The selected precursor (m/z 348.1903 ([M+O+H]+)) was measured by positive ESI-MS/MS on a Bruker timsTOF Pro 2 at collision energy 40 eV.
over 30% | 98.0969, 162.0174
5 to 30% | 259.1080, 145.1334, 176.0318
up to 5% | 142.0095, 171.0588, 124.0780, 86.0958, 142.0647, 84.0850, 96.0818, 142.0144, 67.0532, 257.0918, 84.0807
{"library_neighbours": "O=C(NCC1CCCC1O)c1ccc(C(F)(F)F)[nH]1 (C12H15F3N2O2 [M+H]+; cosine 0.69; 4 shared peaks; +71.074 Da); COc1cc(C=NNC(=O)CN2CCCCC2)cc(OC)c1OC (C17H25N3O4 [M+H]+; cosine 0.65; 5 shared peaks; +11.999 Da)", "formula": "C16H24F3N3O", "fragments": "176.0318 C7H5F3NO+; 162.0174 C6H3F3NO+; 142.0095 C6H2F2NO+; 98.0969 C6H12N+", "smiles": "CC(C)N(C)CC1CCN(C(=O)c2c[nH]c(C(F)(F)F)c2)CC1", "name": "methyl(propan-2-yl)({1-[5-(trifluoromethyl)-1H-pyrrole-3-carbonyl]piperidin-4-yl}methyl)amine"}
